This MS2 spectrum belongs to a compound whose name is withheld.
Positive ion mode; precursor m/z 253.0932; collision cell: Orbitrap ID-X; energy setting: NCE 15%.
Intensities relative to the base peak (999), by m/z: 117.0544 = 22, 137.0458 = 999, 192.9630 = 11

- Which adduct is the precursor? [M+H]+
- Give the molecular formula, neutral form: C10H12N4O4
- Is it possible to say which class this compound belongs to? Purine 2-deoxyribonucleosides
- What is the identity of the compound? 2'-Deoxyinosine
- Canonical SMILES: [nH]1cnc(=O)c2ncn(C3CC(O)C(CO)O3)c12
